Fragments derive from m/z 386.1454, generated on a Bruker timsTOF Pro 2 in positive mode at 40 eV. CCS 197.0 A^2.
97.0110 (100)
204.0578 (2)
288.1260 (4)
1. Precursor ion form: [M+H]+
2. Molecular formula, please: C19H20FN5OS
3. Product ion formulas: 288.1260 C14H15FN5O+; 97.0110 C5H5S+
4. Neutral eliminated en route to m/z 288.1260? C5H6S
5. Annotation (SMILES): Cc1nc(C(=O)N2CCN(Cc3cccs3)CC2)nn1-c1ccc(F)cc1
6. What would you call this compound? 1-[1-(4-fluorophenyl)-5-methyl-1H-1,2,4-triazole-3-carbonyl]-4-[(thiophen-2-yl)methyl]piperazine
